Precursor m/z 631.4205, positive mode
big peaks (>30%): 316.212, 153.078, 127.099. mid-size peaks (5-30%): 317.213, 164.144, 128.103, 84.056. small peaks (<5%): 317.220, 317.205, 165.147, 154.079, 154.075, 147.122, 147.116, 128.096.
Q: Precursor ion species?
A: [2M+H]+
Q: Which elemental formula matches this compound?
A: C17H25N5O
Q: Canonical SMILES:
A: Cc1ccccc1C(C)(C)CNC(=O)NC(C)c1nncn1C
Q: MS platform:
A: Bruker timsTOF Pro 2
Q: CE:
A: 40 eV
Q: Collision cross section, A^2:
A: 243.5
